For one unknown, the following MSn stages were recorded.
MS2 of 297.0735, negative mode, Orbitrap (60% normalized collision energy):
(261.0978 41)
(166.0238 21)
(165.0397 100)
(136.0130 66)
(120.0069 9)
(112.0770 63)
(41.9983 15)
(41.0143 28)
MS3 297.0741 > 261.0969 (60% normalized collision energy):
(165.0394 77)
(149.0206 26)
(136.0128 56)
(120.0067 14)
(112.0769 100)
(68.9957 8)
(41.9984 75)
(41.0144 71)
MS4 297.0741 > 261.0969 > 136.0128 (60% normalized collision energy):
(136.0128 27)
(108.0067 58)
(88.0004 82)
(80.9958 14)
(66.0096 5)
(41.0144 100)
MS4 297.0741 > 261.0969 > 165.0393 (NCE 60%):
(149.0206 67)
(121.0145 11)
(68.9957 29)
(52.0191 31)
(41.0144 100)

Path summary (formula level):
C10H13ClF3N4O- -(ClH)-> C10H12F3N4O- -(C7H11NO)-> C3HF3N3-
C10H13ClF3N4O- -(ClH)-> C10H12F3N4O- -(C6H8O)-> C4H4F3N4-
Q: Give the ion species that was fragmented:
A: [M+Cl]-
Q: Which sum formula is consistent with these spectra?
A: C10H13F3N4O
Q: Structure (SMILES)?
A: FC(F)(F)c1n[nH]c(CNC(=O)C2CCCC2)n1
